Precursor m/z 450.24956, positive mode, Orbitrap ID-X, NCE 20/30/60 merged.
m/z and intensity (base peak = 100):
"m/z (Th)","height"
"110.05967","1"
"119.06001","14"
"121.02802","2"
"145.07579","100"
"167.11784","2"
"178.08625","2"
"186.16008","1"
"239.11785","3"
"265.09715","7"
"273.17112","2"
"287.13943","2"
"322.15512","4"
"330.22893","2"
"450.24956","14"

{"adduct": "[M+H]+", "fragments": "322.15512 C19H20N3O2+, 265.09715 C16H13N2O2+, 145.07579 C9H9N2+, 119.06001 C7H7N2+", "formula": "C25H31N5O3", "smiles": "Cc1ccc2nc(COc3ccccc3C(=O)NCCCN3CCCC(C(N)=O)C3)cn2c1"}
